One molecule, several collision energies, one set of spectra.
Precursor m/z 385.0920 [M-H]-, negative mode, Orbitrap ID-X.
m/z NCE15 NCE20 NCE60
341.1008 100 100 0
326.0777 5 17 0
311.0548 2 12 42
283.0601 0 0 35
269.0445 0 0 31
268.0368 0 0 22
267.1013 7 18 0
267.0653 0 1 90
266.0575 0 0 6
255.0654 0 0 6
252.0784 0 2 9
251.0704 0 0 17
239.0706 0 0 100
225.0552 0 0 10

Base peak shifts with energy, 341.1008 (C19H17O6-) first, then 239.0706 (C15H11O3-) at the top of the ramp.
{"fragments": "341.1008 C19H17O6-, 326.0777 C18H14O6-, 311.0548 C17H11O6-, 283.0601 C16H11O5-, 269.0445 C15H9O5-, 268.0368 C15H8O5-, 267.1013 C17H15O3-, 267.0653 C16H11O4-", "formula": "C20H18O8", "class": "Biphenyls and derivatives", "name": "7-[3,5-dihydroxy-4-(4-hydroxyphenyl)-2-methoxyphenyl]-3-methoxy-3,4-dihydrooxepine-2,5-dione", "smiles": "COc1c(C2=CC(=O)CC(OC)C(=O)O2)cc(O)c(-c2ccc(O)cc2)c1O"}
